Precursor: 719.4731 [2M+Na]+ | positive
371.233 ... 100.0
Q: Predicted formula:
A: C20H32N2O3
Q: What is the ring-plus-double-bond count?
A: 6
Q: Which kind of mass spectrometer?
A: Bruker timsTOF Pro 2
Q: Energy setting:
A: 20 eV
Q: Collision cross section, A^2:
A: 266.0
